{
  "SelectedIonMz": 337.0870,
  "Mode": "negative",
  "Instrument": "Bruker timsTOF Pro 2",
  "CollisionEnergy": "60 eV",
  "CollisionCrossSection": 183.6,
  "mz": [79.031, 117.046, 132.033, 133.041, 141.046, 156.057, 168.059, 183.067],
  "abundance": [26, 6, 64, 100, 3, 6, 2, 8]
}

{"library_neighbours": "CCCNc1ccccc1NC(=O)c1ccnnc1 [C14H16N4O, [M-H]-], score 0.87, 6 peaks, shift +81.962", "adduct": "[M-H]-", "neutral_mass": "338.0934", "candidate_formulas": "C12H20Cl2F4N2 (+0.9 ppm), C16H14N6OS (-2.1 ppm), C18H15ClN4O (+2.5 ppm), C18H20F2S2 (-9.4 ppm); 95 CHNOPSFCl formulas within 10 ppm", "formula": "C18H15ClN4O", "fragments": "183.067 C10H7N4-; 133.041 C7H5N2O-; 117.046 C7H5N2-; 79.031 C4H3N2-", "smiles": "C(=O)(Nc1ccccc1NCc1ccc(Cl)cc1)c1ccnnc1", "name": "N-(2-{[(4-chlorophenyl)methyl]amino}phenyl)pyridazine-4-carboxamide"}
